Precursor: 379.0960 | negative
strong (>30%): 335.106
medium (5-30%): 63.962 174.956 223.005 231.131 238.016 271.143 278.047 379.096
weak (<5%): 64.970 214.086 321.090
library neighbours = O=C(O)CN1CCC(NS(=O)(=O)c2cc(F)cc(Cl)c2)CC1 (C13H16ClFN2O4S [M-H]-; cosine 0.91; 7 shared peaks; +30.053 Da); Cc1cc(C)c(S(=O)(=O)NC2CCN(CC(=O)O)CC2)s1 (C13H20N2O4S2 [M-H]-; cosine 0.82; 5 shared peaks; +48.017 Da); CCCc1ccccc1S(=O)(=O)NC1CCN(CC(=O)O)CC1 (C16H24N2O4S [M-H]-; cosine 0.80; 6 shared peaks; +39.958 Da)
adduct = [M-H]-
neutral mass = 380.1018
candidate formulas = C15H17ClF4N4O (+1.5 ppm), C14H17F4N4O2P (+2.0 ppm), C15H25ClF4S2 (+2.7 ppm), C15H19F3N2O4S (+4.0 ppm), C10H26ClN4O5PS (-4.5 ppm); 81 CHNOPSFCl formulas within 5 ppm
formula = C15H19F3N2O4S
precursor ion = C15H18F3N2O4S-
fragments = 335.106 C14H18F3N2O2S-; 278.047 C11H11F3NO2S-; 238.016 C8H7F3NO2S-; 223.005 C8H6F3O2S-; 64.970 HO2S-; 63.962 O2S-
rdbe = 6
smiles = Cc1cc(C(F)(F)F)ccc1S(=O)(=O)NC1CCN(CC(=O)O)CC1
instrument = Orbitrap ID-X
collision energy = NCE 30
